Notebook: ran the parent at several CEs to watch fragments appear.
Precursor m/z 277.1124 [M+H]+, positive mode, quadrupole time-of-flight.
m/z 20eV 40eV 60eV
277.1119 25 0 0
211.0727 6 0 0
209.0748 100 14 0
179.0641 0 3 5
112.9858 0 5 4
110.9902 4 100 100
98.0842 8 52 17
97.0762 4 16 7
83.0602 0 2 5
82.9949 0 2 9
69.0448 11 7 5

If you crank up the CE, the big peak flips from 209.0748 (C10H13N2OS+) to 110.9902 (C5H3OS+).
Peak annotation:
209.0748 C10H13N2OS+; 110.9902 C5H3OS+; 98.0842 C5H10N2+; 97.0762 C5H9N2+; 69.0448 C3H5N2+
Based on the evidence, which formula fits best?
C13H16N4OS
Connectivity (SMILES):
CN1CCN(C(=O)c2cccs2)CC1c1ncc[nH]1
Title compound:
2-(1H-imidazol-2-yl)-1-methyl-4-(thiophene-2-carbonyl)piperazine
